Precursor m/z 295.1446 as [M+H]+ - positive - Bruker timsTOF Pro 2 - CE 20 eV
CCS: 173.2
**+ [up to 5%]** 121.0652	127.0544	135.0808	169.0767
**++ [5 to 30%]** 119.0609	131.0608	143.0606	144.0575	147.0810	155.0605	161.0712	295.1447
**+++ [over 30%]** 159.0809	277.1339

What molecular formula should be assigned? C18H18N2O2. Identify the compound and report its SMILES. COc1cccc(C2CC(O)CN2c2ccc(C#N)cc2)c1.
